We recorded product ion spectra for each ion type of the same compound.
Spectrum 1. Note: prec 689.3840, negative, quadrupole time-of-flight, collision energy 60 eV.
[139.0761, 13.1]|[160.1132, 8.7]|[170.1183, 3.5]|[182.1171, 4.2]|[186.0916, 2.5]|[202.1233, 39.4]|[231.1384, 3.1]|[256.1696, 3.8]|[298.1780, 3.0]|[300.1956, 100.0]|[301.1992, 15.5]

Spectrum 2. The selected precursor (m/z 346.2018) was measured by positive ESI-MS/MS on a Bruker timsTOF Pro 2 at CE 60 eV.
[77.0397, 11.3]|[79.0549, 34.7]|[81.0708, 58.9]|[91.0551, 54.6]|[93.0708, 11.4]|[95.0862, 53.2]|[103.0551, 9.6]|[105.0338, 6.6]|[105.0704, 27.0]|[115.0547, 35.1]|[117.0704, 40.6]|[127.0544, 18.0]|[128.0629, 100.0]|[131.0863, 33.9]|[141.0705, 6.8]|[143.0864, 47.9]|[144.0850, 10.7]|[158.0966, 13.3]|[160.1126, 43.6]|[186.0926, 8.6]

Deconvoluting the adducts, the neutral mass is 345.1956 from 689.3840 as [2M-H]-, 345.1945 from 346.2018 as [M+H]+.
Based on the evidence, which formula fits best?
C20H27NO4
For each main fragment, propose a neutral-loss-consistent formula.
from the [2M-H]- precursor, 300.1956 C19H26NO2-; 202.1233 C13H16NO-; 182.1171 C10H16NO2-; 160.1132 C11H14N-; 139.0761 C8H11O2-
Elucidated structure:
CC1CCC(CCC(=O)N2CCC(C(=O)O)(c3ccccc3)CC2)O1
